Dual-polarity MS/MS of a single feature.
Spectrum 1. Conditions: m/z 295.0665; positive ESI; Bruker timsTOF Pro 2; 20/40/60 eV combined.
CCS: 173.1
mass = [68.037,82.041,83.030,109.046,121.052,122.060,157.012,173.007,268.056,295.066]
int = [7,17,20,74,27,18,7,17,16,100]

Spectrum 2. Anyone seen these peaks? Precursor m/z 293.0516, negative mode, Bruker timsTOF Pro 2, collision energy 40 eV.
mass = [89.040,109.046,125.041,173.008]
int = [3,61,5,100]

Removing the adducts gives 294.0592 from 295.0665 as [M+H]+; 294.0589 from 293.0516 as [M-H]-.
Question: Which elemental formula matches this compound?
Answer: C12H11FN4O2S
Question: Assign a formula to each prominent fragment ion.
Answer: from the [M+H]+ precursor, 268.056 C11H11FN3O2S+, 173.007 C7H6FO2S+, 109.046 C7H6F+, 82.041 C3H4N3+, 68.037 C3H4N2+
Question: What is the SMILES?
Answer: Cc1cc(F)cc(S(=O)(=O)Nc2cnn(CC#N)c2)c1
